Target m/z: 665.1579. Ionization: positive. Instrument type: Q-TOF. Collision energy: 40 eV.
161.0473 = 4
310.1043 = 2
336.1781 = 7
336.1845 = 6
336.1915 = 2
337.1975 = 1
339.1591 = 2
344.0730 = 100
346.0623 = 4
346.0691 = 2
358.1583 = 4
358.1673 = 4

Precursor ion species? [2M+Na]+
Top-ranked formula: C16H16FNO3S
Rings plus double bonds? 9
